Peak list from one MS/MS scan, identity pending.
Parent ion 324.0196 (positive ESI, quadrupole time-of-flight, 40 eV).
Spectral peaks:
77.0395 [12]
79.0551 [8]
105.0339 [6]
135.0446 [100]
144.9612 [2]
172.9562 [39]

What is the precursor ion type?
[M+H]+
Proposed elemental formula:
C15H11Cl2NO3
Propose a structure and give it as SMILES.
O=C(NCc1cccc2c1OCO2)c1c(Cl)cccc1Cl
